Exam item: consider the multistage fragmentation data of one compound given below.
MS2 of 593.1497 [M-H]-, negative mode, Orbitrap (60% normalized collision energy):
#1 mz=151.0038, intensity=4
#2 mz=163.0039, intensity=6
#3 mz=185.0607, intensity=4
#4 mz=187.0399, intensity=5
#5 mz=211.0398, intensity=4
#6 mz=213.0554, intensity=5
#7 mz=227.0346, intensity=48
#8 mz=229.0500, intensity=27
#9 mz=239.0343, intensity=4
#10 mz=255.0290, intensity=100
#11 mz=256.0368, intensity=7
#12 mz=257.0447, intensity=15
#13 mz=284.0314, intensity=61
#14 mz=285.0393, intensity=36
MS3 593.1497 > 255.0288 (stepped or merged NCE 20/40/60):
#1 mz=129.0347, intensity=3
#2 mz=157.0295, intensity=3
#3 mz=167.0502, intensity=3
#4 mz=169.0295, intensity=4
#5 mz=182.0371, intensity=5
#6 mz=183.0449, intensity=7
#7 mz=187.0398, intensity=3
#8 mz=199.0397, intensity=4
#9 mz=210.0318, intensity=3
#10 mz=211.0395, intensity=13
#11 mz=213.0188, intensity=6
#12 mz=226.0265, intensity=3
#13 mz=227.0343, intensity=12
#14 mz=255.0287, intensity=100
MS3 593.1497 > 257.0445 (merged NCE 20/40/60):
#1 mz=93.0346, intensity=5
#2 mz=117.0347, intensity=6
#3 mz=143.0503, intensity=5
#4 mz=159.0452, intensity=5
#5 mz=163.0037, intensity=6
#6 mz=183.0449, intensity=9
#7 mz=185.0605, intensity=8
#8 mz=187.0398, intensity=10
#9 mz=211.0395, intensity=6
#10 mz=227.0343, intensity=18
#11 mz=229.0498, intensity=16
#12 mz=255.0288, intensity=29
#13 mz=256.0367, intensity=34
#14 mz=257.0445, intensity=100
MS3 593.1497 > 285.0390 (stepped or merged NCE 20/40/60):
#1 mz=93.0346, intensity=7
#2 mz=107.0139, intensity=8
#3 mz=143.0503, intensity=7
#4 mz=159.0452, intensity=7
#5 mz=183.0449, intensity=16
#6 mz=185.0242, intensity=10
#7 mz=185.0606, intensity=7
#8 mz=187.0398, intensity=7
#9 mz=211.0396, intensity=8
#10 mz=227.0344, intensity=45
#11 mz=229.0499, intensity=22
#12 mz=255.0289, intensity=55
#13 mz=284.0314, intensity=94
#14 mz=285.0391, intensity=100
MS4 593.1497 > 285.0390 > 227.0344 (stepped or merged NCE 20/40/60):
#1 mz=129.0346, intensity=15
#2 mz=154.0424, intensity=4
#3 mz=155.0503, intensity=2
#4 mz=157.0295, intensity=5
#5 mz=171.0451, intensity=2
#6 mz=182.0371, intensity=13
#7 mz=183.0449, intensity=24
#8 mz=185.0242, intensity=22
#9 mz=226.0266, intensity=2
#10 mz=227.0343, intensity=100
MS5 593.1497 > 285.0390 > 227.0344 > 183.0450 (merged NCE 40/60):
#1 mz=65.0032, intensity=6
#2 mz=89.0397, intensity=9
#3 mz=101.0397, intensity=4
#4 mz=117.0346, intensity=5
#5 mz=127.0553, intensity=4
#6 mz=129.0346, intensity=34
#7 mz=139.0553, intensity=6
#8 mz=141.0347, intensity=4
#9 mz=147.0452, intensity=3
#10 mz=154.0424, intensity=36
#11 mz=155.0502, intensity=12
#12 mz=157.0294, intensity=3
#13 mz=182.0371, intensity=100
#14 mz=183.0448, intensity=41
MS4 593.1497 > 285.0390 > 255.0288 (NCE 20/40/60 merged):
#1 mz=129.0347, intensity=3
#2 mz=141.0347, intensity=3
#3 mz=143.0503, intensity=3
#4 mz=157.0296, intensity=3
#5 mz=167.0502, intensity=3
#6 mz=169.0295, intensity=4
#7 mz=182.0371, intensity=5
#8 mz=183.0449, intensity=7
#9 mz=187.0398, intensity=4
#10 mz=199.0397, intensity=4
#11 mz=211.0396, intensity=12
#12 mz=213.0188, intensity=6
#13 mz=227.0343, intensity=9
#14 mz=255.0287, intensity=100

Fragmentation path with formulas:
C27H29O15- -(C13H22O10)-> C14H7O5-
C27H29O15- -(C13H20O10)-> C14H9O5-
C27H29O15- -(C12H20O9)-> C15H9O6- -(C2H2O2)-> C13H7O4- -(CO2)-> C12H7O2-
C27H29O15- -(C12H20O9)-> C15H9O6- -(CH2O)-> C14H7O5-
FORMULA: C27H30O15
CLASS: Flavonoid glycosides
NP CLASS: Shikimates and Phenylpropanoids / Flavonoids / Flavonols
NAME: 3''-O-L-Rhamnopyranosylastragalin
SMILES: CC1OC(OC2C(O)C(CO)OC(Oc3c(-c4ccc(O)cc4)oc4cc(O)cc(O)c4c3=O)C2O)C(O)C(O)C1O
REPORTED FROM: Peltophorum pterocarpum, Justicia laevilinguis, Justicia comata and others
